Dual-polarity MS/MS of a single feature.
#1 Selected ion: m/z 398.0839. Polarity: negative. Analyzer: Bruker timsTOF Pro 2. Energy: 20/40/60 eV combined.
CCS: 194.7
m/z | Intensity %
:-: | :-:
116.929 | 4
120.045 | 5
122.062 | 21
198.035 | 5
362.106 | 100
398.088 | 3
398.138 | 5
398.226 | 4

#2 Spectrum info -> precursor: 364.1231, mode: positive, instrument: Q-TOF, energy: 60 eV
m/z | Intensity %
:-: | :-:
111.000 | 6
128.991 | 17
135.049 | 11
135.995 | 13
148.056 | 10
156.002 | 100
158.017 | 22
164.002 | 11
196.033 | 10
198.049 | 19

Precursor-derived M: 363.1145 from 398.0839 as [M+Cl]-, 363.1158 from 364.1231 as [M+H]+.
1. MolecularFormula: C18H19ClFN3O2
2. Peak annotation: from the [M+Cl]- precursor, 362.106 C18H18ClFN3O2-; 120.045 C7H6NO-
3. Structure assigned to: N-[1-(4-chloro-2-fluorophenyl)pyrrolidin-3-yl]-4,5,6,7-tetrahydro-2,1-benzoxazole-3-carboxamide
4. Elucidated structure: O=C(NC1CCN(c2ccc(Cl)cc2F)C1)c1onc2c1CCCC2
